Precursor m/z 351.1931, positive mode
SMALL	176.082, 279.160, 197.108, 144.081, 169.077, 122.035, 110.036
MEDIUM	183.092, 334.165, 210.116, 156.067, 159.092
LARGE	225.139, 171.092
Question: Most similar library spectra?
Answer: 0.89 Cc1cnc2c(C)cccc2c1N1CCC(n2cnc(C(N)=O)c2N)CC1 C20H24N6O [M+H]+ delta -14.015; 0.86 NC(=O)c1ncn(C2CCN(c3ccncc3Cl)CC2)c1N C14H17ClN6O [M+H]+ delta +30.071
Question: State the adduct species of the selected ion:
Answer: [M+H]+
Question: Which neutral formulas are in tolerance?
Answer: C19H22N6O (+0.9 ppm), C14H22F4N6 (+4.6 ppm), C12H27N6O4P (+7.7 ppm); 44 CHNOPSFCl formulas within 10 ppm
Question: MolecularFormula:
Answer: C19H22N6O
Question: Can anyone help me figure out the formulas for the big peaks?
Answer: 334.165 C19H20N5O+, 225.139 C15H17N2+, 210.116 C14H14N2+, 183.092 C12H11N2+, 171.092 C11H11N2+
Question: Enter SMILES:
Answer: Cc1ccc2nccc(N3CCC(n4cnc(C(N)=O)c4N)CC3)c2c1
Question: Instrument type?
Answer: Bruker timsTOF Pro 2
Question: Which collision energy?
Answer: 40 eV
Question: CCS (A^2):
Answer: 183.3
